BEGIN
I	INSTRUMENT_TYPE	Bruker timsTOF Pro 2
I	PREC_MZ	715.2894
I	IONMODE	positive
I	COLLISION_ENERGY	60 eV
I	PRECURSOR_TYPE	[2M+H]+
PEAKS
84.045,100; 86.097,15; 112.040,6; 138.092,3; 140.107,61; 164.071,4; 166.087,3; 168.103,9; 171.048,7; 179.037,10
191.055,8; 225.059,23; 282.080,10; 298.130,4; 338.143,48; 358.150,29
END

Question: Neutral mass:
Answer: 357.1413
Question: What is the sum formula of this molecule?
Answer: C15H18F3N5O2
Question: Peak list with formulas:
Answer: 282.080 C11H10F2N5O2+; 179.037 C7H4FN4O+; 140.107 C8H14NO+; 86.097 C5H12N+; 84.045 C4H6NO+
Question: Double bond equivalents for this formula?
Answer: 8
Question: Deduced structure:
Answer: FC(F)(F)c1nn(C)cc1-c1noc(C2CC(=O)N(CC(C)C)C2)n1
